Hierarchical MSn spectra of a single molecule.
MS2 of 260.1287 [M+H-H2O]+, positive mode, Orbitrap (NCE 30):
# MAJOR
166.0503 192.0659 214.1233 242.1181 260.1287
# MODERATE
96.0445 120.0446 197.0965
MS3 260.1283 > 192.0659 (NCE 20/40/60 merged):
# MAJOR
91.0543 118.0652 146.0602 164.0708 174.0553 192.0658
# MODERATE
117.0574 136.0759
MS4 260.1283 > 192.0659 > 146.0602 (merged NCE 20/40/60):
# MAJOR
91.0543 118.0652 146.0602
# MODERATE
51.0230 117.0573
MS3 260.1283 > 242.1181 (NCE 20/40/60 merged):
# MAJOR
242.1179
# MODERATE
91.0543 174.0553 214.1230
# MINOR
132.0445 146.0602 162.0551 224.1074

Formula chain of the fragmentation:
C15H18NO3+ -(C5H8)-> C10H10NO3+ -(CH2O2)-> C9H8NO+
C15H18NO3+ -(H2O)-> C15H16NO2+
- Anyone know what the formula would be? C15H19NO4
- Class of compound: Prenol lipids / Terpene lactones
- Title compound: Pinthunamide
- Best-matching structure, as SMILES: CC(=CC(=O)CC12C(=O)OC3(C)CCC1CC32)C(N)=O
